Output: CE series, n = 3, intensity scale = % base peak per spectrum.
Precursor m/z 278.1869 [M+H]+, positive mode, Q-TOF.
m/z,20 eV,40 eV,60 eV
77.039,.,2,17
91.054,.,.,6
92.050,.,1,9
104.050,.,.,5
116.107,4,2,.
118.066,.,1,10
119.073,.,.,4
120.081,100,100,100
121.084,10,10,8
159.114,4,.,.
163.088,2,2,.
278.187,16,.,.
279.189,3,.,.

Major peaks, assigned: 120.081 C8H10N+; 118.066 C8H8N+; 77.039 C6H5+
Which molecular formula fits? C15H23N3O2
Any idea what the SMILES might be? CCC1COCCN1C(=O)NCCc1ccncc1C
Record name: 3-ethyl-N-[2-(3-methylpyridin-4-yl)ethyl]morpholine-4-carboxamide
